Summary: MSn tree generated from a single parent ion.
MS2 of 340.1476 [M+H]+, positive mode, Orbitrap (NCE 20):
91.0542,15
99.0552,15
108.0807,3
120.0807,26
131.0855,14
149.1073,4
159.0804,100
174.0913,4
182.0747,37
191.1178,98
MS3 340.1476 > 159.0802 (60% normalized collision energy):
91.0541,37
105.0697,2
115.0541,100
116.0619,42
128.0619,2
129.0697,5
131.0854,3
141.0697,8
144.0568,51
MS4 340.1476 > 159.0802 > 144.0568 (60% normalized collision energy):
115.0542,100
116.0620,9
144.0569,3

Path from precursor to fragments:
C19H22N3OS+ -(C8H11N3S)-> C11H11O+ -(CH3)-> C10H8O+
Formula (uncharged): C19H21N3OS
Give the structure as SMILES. Cc1ccc(C2CC2C(=O)NNC(=S)NCc2ccccc2)cc1
Title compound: N-benzyl-2-{[2-(4-methylphenyl)cyclopropyl]carbonyl}hydrazinecarbothioamide
